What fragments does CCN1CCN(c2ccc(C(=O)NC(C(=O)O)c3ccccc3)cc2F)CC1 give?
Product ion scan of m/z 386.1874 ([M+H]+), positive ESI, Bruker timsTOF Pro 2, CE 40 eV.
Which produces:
72.081 78 C4H10N+
91.054 42 C7H7+
138.072 26 C8H9FN+
164.051 30 C9H7FNO+
235.125 96 C13H16FN2O+
252.151 48 C13H19FN3O+
269.109 47 C16H14FN2O+
271.124 100 C16H16FN2O+
315.113 45
340.182 27 C20H23FN3O+
342.197 33 C20H25FN3O+
386.186 47 C21H25FN3O3+
